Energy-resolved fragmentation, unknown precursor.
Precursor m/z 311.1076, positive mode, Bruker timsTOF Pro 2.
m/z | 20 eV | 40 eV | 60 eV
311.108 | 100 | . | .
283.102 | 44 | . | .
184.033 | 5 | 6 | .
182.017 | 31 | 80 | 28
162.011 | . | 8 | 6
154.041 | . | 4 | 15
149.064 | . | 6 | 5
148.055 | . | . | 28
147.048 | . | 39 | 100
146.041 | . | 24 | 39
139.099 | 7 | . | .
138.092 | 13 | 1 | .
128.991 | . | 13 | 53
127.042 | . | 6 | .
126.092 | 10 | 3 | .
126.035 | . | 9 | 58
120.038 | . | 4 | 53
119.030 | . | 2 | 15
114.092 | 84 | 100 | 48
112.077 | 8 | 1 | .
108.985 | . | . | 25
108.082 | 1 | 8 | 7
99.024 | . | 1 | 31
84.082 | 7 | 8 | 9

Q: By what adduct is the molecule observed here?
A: [M+H]+
Q: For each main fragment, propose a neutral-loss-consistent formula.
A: 128.991 C6H3ClF+; 114.092 C6H12NO+
Q: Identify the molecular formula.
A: C14H16ClFN4O
Q: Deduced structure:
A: OCC1CCCN1Cc1cn(-c2cc(F)cc(Cl)c2)nn1
